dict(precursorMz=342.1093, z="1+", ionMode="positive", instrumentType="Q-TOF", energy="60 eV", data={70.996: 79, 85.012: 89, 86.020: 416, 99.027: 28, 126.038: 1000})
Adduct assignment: [M+H]+. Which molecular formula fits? C15H17F2N3O2S. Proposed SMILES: Cc1nc(CNC(=O)NCCOc2ccc(F)cc2F)sc1C. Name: 1-[2-(2,4-difluorophenoxy)ethyl]-3-[(4,5-dimethyl-1,3-thiazol-2-yl)methyl]urea.
